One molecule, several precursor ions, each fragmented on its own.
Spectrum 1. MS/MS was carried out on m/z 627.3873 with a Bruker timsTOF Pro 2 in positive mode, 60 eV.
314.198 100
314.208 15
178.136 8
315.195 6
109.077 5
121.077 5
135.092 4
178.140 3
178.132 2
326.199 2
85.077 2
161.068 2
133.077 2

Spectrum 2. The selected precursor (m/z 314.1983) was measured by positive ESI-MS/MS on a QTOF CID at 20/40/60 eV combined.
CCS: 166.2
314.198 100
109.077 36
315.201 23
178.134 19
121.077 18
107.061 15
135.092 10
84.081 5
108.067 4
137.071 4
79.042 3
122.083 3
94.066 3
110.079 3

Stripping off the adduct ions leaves 313.1900 from 627.3873 as [2M+H]+; 313.1910 from 314.1983 as [M+H]+.
1. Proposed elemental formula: C17H23N5O
2. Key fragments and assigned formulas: from the [M+H]+ precursor, 178.134 C10H16N3+, 135.092 C8H11N2+, 121.077 C7H9N2+, 109.077 C6H9N2+, 107.061 C6H7N2+
3. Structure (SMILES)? Cc1n[nH]c(C)c1CC(=O)N1CCCN(c2ccncc2)CC1
